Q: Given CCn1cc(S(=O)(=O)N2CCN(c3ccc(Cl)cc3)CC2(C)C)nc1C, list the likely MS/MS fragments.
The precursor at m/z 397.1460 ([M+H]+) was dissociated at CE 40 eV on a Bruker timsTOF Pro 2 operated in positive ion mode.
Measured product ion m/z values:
HIGH: m/z 173.038 [C6H9N2O2S+], 216.081, 154.042 [C8H9ClN+]
MID: m/z 181.054 [C7H9N4S+], 194.074 [C11H13ClN+], 157.043 [C6H9N2OS+], 141.034, 84.081 [C5H10N+]
Collision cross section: 188.9
